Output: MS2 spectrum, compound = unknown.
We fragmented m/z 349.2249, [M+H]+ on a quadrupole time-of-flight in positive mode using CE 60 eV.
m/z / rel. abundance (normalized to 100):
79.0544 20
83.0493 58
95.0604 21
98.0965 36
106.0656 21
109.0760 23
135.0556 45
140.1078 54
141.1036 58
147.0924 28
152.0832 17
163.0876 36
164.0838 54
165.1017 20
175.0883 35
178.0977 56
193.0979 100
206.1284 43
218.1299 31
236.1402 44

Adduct [M+H]+ -> M = 349.2249 - 1.0073 = 348.2176 Da
There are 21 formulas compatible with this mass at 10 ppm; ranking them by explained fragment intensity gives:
C18H28N4O3 +4.3 ppm, 100%
C11H25FN10O2 +8.7 ppm, 67%
C15H30ClFN6 -8.1 ppm, 66%
Going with C18H28N4O3 here - most fragments fit it, +4.3 ppm off, RDBE 7.
Interpreting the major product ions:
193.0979 C10H13N2O2+, loss of C8H16N2O
178.0977 C9H12N3O+, loss of C9H17NO2
164.0838 C8H10N3O+, loss of C10H19NO2
141.1036 C7H13N2O+, loss of C11H16N2O2
83.0493 C5H7O+, loss of C13H22N4O2
Fragmentation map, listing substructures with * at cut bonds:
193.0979 *C(=O)c1cc(C2CCOCC2)nn1C
83.0493 *C1CCOCC1
The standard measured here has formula C18H28N4O3 and structure N1(C(=O)c2cc(C3CCOCC3)nn2C)CCN(C(C)=O)CC1(C)C.
